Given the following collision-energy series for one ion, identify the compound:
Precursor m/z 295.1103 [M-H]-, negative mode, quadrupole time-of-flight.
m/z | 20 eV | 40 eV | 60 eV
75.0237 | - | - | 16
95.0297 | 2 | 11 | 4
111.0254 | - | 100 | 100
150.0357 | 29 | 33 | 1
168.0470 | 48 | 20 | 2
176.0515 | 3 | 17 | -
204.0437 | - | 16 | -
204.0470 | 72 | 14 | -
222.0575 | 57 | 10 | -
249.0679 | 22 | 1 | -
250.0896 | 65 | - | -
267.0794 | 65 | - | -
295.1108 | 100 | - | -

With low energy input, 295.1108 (C14H16FN2O4-) is the prominent product ion; with high energy input, 111.0254 (C6H4FO-) is.
Question: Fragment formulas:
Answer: 267.0794 C12H12FN2O4-; 250.0896 C13H13FNO3-; 249.0679 C12H10FN2O3-; 222.0575 C11H9FNO3-; 204.0470 C11H7FNO2-; 176.0515 C10H7FNO-; 168.0470 C8H7FNO2-; 150.0357 C8H5FNO-
Question: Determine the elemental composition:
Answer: C14H17FN2O4
Question: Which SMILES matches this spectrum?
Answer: CCOc1c(F)cccc1C(=O)N1CCC(O)(C(N)=O)C1
